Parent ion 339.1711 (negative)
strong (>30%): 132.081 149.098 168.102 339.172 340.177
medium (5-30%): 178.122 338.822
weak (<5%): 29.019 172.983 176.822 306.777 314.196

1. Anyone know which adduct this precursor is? [M-H]-
2. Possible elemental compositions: C18H26F2N2S (-0.3 ppm), C17H28ClF3O (+0.9 ppm), C20H24N2O3 (-0.9 ppm), C12H26ClFN6O2 (-1.8 ppm), C17H34Cl2S (+7.5 ppm); 42 CHNOPSFCl formulas within 10 ppm
3. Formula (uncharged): C20H24N2O3
4. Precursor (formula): C20H23N2O3-
5. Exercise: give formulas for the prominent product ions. 168.102 C9H14NO2-, 149.098 C10H13O-, 132.081 C9H10N-
6. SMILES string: Cc1ccc(-c2cc(CN3C(C(=O)O)CC4CCCCC43)on2)cc1
7. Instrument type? Bruker timsTOF Pro 2
8. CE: 20/40/60 eV combined
9. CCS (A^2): 198.7
